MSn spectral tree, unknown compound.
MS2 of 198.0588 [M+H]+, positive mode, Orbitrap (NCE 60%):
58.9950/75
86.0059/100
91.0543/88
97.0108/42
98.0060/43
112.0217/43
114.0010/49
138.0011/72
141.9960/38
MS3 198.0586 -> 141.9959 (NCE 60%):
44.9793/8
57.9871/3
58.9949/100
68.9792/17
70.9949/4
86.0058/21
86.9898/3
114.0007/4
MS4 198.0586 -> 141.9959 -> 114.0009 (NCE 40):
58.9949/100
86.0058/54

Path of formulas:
C9H12NO2S+ -(C4H8)-> C5H4NO2S+ -(CO)-> C4H4NOS+
Question: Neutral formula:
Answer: C9H11NO2S
Question: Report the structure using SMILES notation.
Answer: O=C(O)c1scnc1C1CCCC1
Question: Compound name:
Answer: 4-cyclopentyl-1,3-thiazole-5-carboxylic acid
